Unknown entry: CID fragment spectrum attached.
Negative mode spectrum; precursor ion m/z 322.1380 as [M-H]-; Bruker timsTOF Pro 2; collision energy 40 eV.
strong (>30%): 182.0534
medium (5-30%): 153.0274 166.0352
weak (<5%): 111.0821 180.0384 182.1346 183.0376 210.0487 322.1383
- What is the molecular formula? C16H19F2N3O2
- 2D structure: O=C(NCc1nc2c(F)c(F)ccc2[nH]1)C(O)C1CCCCC1
